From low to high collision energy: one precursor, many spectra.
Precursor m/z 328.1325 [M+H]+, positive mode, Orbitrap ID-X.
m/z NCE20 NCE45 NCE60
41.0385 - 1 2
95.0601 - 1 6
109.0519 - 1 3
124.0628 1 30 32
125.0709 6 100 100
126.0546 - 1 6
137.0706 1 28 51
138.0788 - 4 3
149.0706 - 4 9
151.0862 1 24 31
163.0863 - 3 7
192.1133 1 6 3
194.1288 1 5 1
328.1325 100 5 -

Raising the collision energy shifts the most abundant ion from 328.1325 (C14H22N3O4S+) to 125.0709 (C6H9N2O+).
Provide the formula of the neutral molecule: C14H21N3O4S
What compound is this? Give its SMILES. COc1ccnc(N2CCN(S(=O)(=O)C3CCOC3)CC2)c1
